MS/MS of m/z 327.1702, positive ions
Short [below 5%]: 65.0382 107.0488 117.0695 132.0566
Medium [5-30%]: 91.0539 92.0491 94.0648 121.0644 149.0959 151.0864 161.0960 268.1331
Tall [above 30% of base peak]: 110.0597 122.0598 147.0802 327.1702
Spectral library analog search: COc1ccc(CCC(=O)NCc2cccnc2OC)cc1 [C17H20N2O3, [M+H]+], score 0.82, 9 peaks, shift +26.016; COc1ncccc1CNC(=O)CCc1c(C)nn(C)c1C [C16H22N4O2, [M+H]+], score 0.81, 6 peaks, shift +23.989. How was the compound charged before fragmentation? [M+H]+. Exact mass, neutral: 326.1630. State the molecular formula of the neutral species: C19H22N2O3. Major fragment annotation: 151.0864 C8H11N2O+; 149.0959 C10H13O+; 147.0802 C10H11O+; 122.0598 C7H8NO+; 121.0644 C8H9O+; 110.0597 C6H8NO+; 94.0648 C6H8N+; 91.0539 C7H7+. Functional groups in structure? amide, methoxy, benzene ring, pyridine. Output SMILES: COc1ccc(C2(C(=O)N(C)Cc3cccnc3OC)CC2)cc1. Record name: 1-(4-METHOXYPHENYL)-N-[(2-METHOXYPYRIDIN-3-YL)METHYL]-N-METHYLCYCLOPROPANE-1-CARBOXAMIDE. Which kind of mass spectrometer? Orbitrap ID-X. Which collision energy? NCE 20/30/60 merged.
